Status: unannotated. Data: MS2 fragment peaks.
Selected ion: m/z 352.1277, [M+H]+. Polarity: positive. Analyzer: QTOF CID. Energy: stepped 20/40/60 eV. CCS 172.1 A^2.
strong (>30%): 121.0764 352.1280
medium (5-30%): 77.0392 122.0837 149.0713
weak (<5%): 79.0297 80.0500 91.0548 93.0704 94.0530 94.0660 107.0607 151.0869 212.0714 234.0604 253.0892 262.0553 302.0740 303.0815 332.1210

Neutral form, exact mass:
351.1195
Parent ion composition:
C17H17F3N3O2+
Annotate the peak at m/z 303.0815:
C15H11F2N3O2+
Best-fit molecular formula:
C17H16F3N3O2
Q: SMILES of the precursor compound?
CCc1nnc(C)cc1C(=O)N1CCOc2ccc(C(F)(F)F)cc21
